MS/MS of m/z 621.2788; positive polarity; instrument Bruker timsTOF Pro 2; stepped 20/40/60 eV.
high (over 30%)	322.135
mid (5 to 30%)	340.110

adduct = [2M+Na]+
formula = C14H19F2N3O2
